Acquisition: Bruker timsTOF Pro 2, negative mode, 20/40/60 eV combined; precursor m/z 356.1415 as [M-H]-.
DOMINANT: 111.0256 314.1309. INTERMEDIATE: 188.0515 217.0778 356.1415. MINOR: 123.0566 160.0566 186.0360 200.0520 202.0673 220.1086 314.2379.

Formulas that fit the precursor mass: C19H20FN3O3 (-0.3 ppm), C10H22F2N7O3P (-0.6 ppm), C16H24ClF4NO (+1.5 ppm); 68 CHNOPSFCl formulas within 10 ppm
Which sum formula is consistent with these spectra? C19H20FN3O3
Ion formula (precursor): C19H19FN3O3-
Which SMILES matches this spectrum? CC(=O)N1CCCC1C(=O)NCc1ccnc(Oc2ccc(F)cc2)c1
